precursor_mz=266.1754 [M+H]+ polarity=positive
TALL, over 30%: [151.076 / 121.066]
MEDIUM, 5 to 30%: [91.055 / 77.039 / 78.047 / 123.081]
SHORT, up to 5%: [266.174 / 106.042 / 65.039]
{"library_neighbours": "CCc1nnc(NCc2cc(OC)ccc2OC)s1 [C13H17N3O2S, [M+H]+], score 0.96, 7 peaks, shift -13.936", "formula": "C15H23NO3", "groups": "alcohol; methoxy; secondary amine; benzene ring", "smiles": "O(C)c1ccc(OC)cc1CNC1CCC(O)CC1", "instrument": "Bruker timsTOF Pro 2", "collision_energy": "stepped 20/40/60 eV", "ccs": "164.6"}
